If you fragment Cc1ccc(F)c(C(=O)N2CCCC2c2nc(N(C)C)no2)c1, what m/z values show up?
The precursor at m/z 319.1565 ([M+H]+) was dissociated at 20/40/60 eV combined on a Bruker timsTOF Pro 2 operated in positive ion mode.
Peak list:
#mass  norm. int.  assignment
319.157  2  C16H20FN4O2+
234.093  4
206.098  15  C12H13FNO+
166.098  31  C8H12N3O+
137.040  100  C8H6FO+
109.045  30  C7H6F+
83.030  8
71.061  3
